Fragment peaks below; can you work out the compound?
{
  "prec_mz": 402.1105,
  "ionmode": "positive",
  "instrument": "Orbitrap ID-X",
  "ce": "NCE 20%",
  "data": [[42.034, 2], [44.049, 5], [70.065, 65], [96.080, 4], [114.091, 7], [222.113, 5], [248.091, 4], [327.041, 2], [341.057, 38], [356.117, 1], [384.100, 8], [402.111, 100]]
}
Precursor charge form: [M+H]+
From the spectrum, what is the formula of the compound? C21H20ClNO5
What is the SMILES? CN1CCC(c2c(O)cc(O)c3c(=O)cc(-c4ccccc4Cl)oc23)C(O)C1
Can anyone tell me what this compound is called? Flavopiridol
